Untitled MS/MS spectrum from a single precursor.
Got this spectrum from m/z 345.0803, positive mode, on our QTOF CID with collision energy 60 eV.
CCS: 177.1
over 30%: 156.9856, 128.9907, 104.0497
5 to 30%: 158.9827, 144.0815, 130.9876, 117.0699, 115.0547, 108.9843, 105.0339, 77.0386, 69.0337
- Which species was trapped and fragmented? [M+H]+
- Suggest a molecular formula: C18H14ClFN2O2
- Proposed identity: 3-chloro-2-fluoro-N-[2-(2-phenyl-1,3-oxazol-4-yl)ethyl]benzamide
- SMILES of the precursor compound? O=C(NCCc1coc(-c2ccccc2)n1)c1cccc(Cl)c1F
